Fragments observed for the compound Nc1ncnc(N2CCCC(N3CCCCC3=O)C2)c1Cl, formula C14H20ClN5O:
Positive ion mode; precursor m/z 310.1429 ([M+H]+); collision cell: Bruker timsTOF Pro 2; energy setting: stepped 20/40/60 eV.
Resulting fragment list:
- > 30 %: 157.0279 [C5H6ClN4+],211.0753 [C9H12ClN4+],310.1438 [C14H21ClN5O+]
- 5–30 %: 147.0668 [C7H7N4+],183.0434 [C7H8ClN4+]
- ≤ 5 %: 82.0650 [C5H8N+],84.0808 [C5H10N+],100.0758 [C5H10NO+],100.9902,145.0276 [C4H6ClN4+],169.0289 [C6H6ClN4+],184.0639 [C8H11ClN3+],308.1254
Ion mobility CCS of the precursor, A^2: 165.6
